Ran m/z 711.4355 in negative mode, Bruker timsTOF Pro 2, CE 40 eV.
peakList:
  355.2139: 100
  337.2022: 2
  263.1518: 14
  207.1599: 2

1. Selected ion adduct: [2M-H]-
2. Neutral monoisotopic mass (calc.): 356.2212
3. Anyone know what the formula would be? C20H28N4O2
4. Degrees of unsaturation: 9
5. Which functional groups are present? amide; alcohol; benzene ring; piperidine
6. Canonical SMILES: CC(C)c1nc(CC2CCN(C(=O)C(O)Cc3ccccc3)CC2)n[nH]1
